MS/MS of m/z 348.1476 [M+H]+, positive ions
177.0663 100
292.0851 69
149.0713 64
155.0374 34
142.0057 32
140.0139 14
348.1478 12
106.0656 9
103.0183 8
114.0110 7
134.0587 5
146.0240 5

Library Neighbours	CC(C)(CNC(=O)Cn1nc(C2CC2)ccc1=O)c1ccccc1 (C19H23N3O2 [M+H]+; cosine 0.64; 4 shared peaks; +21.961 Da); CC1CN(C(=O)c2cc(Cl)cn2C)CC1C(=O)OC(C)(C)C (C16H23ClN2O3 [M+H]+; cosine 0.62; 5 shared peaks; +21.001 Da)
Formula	C18H22ClN3O2
Fragments	292.0851 C14H15ClN3O2+, 177.0663 C9H9N2O2+, 149.0713 C8H9N2O+
Neutral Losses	C4H8 (butene) to 292.0851
Smiles	CN(C(=O)c1cc(Cl)cn1C)c1ccc(C(=O)NC(C)(C)C)cc1
Instrument	Bruker timsTOF Pro 2
Collision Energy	20/40/60 eV combined
Ccs	192.3
